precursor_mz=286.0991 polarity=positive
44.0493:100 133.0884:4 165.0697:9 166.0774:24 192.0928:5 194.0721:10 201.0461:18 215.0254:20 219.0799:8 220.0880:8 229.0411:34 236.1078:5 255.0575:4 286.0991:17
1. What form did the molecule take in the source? [M+H]+
2. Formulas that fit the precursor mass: C7H14ClF2N7O (+0.6 ppm), C17H16ClNO (-0.8 ppm), C12H16ClF4N (+3.8 ppm), C10H13ClFN7 (+4.6 ppm); 16 CHNOPSFCl formulas within 5 ppm
3. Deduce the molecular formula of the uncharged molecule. C17H16ClNO
4. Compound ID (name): Asenapine
5. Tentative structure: N1(C)CC2c3ccccc3Oc3ccc(Cl)cc3C2C1
6. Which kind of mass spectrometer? Orbitrap ID-X
7. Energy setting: NCE 45%
